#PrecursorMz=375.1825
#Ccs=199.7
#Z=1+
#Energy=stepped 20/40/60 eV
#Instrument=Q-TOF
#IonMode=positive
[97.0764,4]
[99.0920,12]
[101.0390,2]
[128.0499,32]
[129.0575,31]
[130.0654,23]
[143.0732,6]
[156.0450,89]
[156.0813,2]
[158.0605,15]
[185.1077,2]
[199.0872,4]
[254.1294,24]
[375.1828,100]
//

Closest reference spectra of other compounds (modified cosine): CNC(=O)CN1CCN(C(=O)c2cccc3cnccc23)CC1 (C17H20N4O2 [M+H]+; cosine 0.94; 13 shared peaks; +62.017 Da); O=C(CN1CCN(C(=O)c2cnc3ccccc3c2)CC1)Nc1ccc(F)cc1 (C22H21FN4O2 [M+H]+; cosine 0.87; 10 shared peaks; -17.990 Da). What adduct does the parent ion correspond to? [M+H]+. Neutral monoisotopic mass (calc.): 374.1743. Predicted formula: C22H22N4O2. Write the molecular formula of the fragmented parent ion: C22H23N4O2+. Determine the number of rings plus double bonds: 14. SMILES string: O=C(CN1CCN(C(=O)c2ccc3ncccc3c2)CC1)Nc1ccccc1. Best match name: N-phenyl-2-[4-(quinoline-6-carbonyl)piperazin-1-yl]acetamide.
